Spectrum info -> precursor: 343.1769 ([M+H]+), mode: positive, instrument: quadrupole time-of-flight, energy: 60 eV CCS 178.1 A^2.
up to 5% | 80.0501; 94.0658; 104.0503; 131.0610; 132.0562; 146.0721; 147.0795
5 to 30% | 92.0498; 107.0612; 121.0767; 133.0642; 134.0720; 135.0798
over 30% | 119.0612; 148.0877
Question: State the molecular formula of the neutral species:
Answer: C18H22N4O3
Question: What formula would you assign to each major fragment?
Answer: 148.0877 C8H10N3+, 134.0720 C7H8N3+, 121.0767 C7H9N2+, 119.0612 C7H7N2+, 92.0498 C6H6N+
Question: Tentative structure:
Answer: c1cccc(OCCNC(=O)CN2CCc3cncnc3C2)c1OC
